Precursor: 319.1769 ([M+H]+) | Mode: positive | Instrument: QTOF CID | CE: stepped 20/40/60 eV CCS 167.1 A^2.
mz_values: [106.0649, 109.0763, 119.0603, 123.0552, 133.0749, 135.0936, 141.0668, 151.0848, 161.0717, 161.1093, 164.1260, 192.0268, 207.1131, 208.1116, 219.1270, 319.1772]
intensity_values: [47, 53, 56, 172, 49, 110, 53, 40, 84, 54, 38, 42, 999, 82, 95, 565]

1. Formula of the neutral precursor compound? C16H22N4O3
2. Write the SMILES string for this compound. Cn1cc(C2OCCCC2C(=O)N2CC(=O)N(C3CC3)C2)cn1
3. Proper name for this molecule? 3-cyclopropyl-1-[(2R,3R)-2-(1-methyl-1H-pyrazol-4-yl)oxane-3-carbonyl]imidazolidin-4-one
